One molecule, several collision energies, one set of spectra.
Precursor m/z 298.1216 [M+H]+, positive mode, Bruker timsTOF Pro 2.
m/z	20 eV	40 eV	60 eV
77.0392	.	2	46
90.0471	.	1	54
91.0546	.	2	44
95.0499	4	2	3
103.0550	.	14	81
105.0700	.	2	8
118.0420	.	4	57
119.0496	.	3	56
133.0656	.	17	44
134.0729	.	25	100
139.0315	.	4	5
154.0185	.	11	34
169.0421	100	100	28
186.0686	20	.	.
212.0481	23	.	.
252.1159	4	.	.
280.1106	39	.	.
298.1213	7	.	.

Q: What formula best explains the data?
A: C15H20ClNO3
Q: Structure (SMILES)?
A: c1(Cl)cc(OC)ccc1CCNC(=O)C1(O)CCCC1
